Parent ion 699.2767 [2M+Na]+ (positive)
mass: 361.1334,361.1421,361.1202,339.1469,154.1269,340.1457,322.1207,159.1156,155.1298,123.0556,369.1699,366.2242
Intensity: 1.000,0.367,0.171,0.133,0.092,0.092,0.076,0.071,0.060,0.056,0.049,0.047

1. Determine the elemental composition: C20H19FN2O2
2. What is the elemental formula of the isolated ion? C40H38F2N4NaO4+
3. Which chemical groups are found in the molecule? amide; benzene ring; aryl fluoride
4. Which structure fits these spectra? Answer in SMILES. C1(C(=O)Nc2ccc(F)c(C(N)=O)c2)CC12CCCc1ccccc12
5. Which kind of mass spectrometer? Bruker timsTOF Pro 2
6. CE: 60 eV
7. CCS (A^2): 262.3
